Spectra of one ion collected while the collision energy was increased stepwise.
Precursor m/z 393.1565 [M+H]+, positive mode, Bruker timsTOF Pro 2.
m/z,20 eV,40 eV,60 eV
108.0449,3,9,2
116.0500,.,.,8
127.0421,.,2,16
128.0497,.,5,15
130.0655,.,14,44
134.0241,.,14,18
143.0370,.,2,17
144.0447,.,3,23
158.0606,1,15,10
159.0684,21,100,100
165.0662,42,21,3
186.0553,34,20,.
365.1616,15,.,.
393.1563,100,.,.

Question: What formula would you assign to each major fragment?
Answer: 365.1616 C20H21N4O3+, 186.0553 C11H8NO2+, 165.0662 C8H9N2O2+, 158.0606 C10H8NO+, 144.0447 C9H6NO+, 134.0241 C7H4NO2+, 130.0655 C9H8N+, 128.0497 C9H6N+
Question: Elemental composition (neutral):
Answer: C21H20N4O4
Question: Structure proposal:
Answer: CNC(=O)c1ncoc1C1C2CC1N(C(=O)c1cc(OC)nc3ccccc13)C2
Question: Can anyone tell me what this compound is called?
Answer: 5-[2-(2-methoxyquinoline-4-carbonyl)-2-azabicyclo[2.1.1]hexan-5-yl]-N-methyl-1,3-oxazole-4-carboxamide
